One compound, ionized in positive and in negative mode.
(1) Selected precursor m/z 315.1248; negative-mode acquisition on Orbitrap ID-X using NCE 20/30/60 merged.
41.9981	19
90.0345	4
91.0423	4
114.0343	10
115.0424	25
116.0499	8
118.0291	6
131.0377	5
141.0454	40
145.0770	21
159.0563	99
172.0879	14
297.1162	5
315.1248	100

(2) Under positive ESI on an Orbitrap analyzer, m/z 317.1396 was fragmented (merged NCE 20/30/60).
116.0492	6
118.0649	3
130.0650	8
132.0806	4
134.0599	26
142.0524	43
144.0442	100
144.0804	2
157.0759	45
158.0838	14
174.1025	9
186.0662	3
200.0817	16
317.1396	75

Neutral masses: 316.1321 from 315.1248 as [M-H]-; 316.1323 from 317.1396 as [M+H]+.
1. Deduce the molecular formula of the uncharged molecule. C19H16N4O
2. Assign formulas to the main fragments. from the [M-H]- precursor, 159.0563 C9H7N2O-; 145.0770 C9H9N2-; 141.0454 C9H5N2-; 115.0424 C8H5N-; 41.9981 CNO-
3. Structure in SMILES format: [nH]1ccc2cccc(C(=O)NN=Cc3cn(C)c4ccccc34)c12
